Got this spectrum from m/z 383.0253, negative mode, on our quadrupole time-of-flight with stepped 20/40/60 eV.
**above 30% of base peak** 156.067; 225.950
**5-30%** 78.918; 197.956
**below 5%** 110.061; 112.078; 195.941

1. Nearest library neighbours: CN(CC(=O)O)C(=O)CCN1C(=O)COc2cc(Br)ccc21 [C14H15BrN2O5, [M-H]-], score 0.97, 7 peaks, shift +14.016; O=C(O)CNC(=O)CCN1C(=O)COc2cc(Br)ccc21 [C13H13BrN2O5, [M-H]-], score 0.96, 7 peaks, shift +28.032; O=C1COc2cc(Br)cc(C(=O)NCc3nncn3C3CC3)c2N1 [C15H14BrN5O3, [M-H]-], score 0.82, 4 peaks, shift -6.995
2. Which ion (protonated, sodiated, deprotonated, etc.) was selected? [M-H]-
3. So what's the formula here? C15H17BrN2O5
4. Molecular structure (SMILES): c1c(Br)ccc2c1OCC(=O)N2CCC(=O)N(C)C(C)C(=O)O
5. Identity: 2-[3-(7-bromo-3-oxo-3,4-dihydro-2H-1,4-benzoxazin-4-yl)-N-methylpropanamido]propanoic acid
